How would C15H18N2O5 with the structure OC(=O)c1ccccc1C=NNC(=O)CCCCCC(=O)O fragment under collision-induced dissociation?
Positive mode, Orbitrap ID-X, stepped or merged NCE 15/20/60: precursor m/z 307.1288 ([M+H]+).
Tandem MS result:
69.0697 20 C5H9+
104.0493 17 C7H6N+
118.0413 8
125.0597 8 C7H9O2+
130.0287 26 C8H4NO+
132.0444 10 C8H6NO+
133.0284 20 C8H5O2+
147.0553 100 C8H7N2O+
165.0660 8 C8H9N2O2+
227.1182 32 C14H15N2O+
271.1079 80 C15H15N2O3+
289.1187 17 C15H17N2O4+
